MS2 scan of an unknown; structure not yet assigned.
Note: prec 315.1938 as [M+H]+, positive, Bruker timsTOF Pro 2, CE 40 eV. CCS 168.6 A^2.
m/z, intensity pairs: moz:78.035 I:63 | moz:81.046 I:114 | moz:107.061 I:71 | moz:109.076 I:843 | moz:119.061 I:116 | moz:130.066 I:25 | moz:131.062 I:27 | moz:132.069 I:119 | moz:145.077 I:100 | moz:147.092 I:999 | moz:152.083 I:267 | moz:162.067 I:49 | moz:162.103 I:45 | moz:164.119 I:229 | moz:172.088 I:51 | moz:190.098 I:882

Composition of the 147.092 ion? C9H11N2+
Molecular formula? C16H22N6O
Rings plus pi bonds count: 9
Structural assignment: O=C(NCCCn1cccn1)NC1CCN(c2ccccn2)C1
